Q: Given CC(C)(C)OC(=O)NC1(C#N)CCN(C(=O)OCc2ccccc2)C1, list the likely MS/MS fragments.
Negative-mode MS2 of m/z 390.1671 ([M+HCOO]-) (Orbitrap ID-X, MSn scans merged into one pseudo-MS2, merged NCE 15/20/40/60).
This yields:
peak_mz: 41.9984 44.9977 52.0192 57.0345 73.0658 81.0457 82.0298 92.0142 107.0251 107.0503 108.0330 109.0408 135.0200 171.0926 200.0716 217.0981 243.0772 317.1506 344.1611
Intensity: 0.46 0.07 0.03 0.33 0.25 0.04 0.03 0.03 0.27 0.11 0.04 0.22 0.58 0.04 0.41 0.02 0.67 1.00 0.09
label: [CNO-] [CHO2-] [C3H2N-] [C3H5O-] [C4H9O-] [C4H5N2-] [C4H4NO-] [C5H2NO-] [C5H3N2O-] [C7H7O-] [C5H4N2O-] [C5H5N2O-] [C6H3N2O2-] [C11H11N2-] [C12H10NO2-] [C12H13N2O2-] [C13H11N2O3-] [C17H21N2O4-] [C18H22N3O4-]
